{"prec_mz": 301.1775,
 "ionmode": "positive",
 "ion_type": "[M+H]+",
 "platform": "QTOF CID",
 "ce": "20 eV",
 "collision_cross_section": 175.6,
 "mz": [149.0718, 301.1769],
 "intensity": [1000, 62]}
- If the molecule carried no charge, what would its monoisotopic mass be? 300.1699
- Write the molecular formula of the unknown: C15H20N6O
- Which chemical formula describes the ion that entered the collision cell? C15H21N6O+
- Proposed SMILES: CN(C)c1ccc(C(=O)N2CCCCC2c2nc[nH]n2)cn1
